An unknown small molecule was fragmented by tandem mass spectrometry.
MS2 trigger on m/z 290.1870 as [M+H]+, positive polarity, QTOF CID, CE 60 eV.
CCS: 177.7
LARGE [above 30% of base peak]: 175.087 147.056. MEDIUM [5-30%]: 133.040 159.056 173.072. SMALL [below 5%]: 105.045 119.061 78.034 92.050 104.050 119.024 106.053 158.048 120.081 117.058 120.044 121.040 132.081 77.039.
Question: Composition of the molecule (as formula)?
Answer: C16H23N3O2
Question: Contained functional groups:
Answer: urea; pyridine; pyrrolidine
Question: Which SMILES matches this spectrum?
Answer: CCOC1CCN(C(=O)Nc2cnc3c(c2)CCCC3)C1
